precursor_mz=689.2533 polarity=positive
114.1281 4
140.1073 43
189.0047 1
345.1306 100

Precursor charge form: [2M+H]+
Computed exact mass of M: 344.1228
From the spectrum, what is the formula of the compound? C15H24N2O3S2
Assign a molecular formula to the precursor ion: C30H49N4O6S4+
Fragment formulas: 140.1073 C8H14NO+; 114.1281 C7H16N+
RDBE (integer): 5
Functional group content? sulfone, urea, thiophene
Structure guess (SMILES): CCS(=O)(=O)c1ccc(CNC(=O)N2CCCCCC2C)s1
Instrument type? Bruker timsTOF Pro 2
Which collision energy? stepped 20/40/60 eV
CCS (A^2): 240.1
